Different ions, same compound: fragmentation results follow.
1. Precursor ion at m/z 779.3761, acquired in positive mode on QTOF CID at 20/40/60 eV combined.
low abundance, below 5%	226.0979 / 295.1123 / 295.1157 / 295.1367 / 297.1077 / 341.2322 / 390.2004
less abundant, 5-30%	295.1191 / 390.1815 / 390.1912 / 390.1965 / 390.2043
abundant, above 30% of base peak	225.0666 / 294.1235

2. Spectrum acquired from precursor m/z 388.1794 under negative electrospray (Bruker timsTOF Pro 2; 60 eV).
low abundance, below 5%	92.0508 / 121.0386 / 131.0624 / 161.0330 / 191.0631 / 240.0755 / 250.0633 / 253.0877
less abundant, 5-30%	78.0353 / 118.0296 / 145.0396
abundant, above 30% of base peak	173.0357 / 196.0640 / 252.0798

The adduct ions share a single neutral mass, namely 389.1844 from 779.3761 as [2M+H]+, 389.1867 from 388.1794 as [M-H]-.
formula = C22H23N5O2
fragments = from the [2M+H]+ precursor, 390.1912 C22H24N5O2+, 295.1191 C16H15N4O2+, 294.1235 C17H16N3O2+, 226.0979 C13H12N3O+, 225.0666 C13H9N2O2+
smiles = Cc1n[nH]c(C)c1C1CCCN1C(=O)c1cccc(NC(=O)c2cccnc2)c1
name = N-{3-[2-(3,5-dimethyl-1H-pyrazol-4-yl)pyrrolidine-1-carbonyl]phenyl}pyridine-3-carboxamide
